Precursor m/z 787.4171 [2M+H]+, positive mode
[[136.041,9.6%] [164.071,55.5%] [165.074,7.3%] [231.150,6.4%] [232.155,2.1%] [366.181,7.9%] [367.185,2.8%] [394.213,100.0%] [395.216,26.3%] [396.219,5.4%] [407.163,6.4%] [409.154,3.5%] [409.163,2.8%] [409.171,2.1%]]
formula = C23H27N3O3
fragments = 394.213 C23H28N3O3+; 164.071 C9H10NO2+; 136.041 C7H6NO2+
smiles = CCOc1nc(C)ccc1C(=O)N1CCC(c2c[nH]c3ccc(OC)cc23)CC1
instrument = Bruker timsTOF Pro 2
collision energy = stepped 20/40/60 eV
ccs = 290.5
